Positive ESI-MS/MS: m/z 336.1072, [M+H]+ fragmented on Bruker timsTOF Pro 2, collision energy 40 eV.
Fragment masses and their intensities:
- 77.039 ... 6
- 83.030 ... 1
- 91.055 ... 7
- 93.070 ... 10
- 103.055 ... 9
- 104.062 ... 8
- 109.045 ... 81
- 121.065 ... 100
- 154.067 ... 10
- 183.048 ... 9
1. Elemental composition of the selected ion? C17H19FNO3S+
2. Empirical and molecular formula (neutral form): C17H18FNO3S
3. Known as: 2-(3-fluorophenyl)-N-[1-(4-methanesulfonylphenyl)ethyl]acetamide
4. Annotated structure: CC(NC(=O)Cc1cccc(F)c1)c1ccc(S(C)(=O)=O)cc1
